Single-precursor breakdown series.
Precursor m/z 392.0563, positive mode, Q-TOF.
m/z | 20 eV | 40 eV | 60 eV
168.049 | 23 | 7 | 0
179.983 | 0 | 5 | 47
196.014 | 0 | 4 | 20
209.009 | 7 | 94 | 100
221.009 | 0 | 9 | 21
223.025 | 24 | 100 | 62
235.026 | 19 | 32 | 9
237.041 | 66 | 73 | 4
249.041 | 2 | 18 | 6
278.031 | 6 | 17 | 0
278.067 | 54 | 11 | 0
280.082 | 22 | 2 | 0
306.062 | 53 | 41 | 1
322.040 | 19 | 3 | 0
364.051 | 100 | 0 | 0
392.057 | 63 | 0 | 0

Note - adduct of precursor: [M+H]+
Top-ranked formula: C14H13ClF3N5OS
Name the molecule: 1-[3-chloro-5-(trifluoromethyl)pyridin-2-yl]-4-(1,2,3-thiadiazole-5-carbonyl)-1,4-diazepane
Give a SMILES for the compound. O=C(c1cnns1)N1CCCN(c2ncc(C(F)(F)F)cc2Cl)CC1
